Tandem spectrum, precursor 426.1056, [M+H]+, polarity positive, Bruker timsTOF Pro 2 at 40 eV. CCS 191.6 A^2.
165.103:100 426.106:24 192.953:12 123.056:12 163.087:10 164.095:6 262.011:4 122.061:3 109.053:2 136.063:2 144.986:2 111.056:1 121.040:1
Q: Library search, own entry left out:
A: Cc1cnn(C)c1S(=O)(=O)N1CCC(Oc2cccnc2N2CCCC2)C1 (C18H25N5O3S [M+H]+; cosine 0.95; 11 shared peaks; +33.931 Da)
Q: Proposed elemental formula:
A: C19H21ClFN3O3S
Q: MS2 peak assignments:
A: 262.011 C10H10ClFNO2S+; 192.953 C6H3ClFO2S+; 165.103 C9H13N2O+
Q: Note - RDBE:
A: 10
Q: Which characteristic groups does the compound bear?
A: sulfonamide, benzene ring, pyridine, pyrrolidine, aryl fluoride, aryl chloride
Q: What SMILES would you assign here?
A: O=S(=O)(c1ccc(Cl)cc1F)N1CCC(Oc2cccnc2N2CCCC2)C1
